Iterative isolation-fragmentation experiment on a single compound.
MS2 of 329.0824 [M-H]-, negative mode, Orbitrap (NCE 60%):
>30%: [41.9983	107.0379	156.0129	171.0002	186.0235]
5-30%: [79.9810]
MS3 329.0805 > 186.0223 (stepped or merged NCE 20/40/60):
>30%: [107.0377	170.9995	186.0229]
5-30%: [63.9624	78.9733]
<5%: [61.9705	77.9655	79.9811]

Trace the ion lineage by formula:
C13H17N2O6S- -(C6H9NO3)-> C7H8NO3S-
Question: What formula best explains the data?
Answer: C13H18N2O6S
Question: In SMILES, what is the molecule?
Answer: COc1ccc(S(=O)(=O)NC(C)(C)CC(=O)O)cc1C(N)=O
